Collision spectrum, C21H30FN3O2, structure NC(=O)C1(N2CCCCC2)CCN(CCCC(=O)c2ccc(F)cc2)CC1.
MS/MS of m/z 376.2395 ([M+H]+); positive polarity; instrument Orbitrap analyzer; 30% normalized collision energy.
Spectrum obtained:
376.239 12 C21H31FN3O2+
331.218 9 C20H28FN2O+
291.151 70 C16H20FN2O2+
262.124 9 C15H17FNO2+
194.098 7 C11H13FNO+
165.071 100 C10H10FO+
138.128 5 C9H16N+
98.060 69 C5H8NO+
